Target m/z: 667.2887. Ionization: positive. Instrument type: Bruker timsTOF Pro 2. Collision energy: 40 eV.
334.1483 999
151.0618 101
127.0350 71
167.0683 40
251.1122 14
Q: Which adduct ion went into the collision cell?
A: [2M+H]+
Q: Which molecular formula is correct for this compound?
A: C16H17F2N5O
Q: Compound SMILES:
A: n12nc(C(=O)N(Cc3ccc(F)cc3F)C3CC3)nc1NCCC2
